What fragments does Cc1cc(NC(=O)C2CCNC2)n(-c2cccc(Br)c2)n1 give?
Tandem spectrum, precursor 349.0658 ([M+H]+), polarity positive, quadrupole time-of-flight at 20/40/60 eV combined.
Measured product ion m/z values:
70.066 8 C4H8N+
98.061 14 C5H8NO+
104.050 3
117.058 2
131.061 4
132.068 20
156.069 3 C10H8N2+
157.076 2 C10H9N2+
173.094 2
183.976 3
184.088 9 C11H10N3+
210.987 2
252.014 100 C10H11BrN3+
264.014 34 C11H11BrN3+
277.993 2 C11H9BrN3O+
320.040 5 C14H15BrN3O+
349.066 69 C15H18BrN4O+
